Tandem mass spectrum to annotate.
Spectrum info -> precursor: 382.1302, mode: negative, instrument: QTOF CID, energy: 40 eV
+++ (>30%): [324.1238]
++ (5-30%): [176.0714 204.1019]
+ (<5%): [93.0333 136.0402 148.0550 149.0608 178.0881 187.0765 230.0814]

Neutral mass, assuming [M-H]-: 382.1302 + 1.0073 = 383.1375 Da.
formula_candidates=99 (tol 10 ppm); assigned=C21H21NO6; error=+1.5 ppm; rdbe=12
Top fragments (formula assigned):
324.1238 C19H18NO4-, loss of C2H2O2
204.1019 C12H14NO2-, loss of C9H6O4
187.0765 C12H11O2-, loss of C9H9NO4
176.0714 C10H10NO2-, loss of C11H10O4
136.0402 C7H6NO2-, loss of C14H14O4
93.0333 C6H5O-, loss of C15H15NO5
Candidate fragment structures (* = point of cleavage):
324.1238 *Oc1ccc(C(=O)N2CCCC2c2cccc3c2OCCO3)cc1
204.1019 *N1CCCC1c1cccc2c1OCCO2
187.0765 *CCCC(*)c1cccc2c1OCCO2
93.0333 *Oc1ccc(*)cc1
Conclusion: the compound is O=C(O)COc1ccc(C(=O)N2CCCC2c2cccc3c2OCCO3)cc1, formula C21H21NO6.
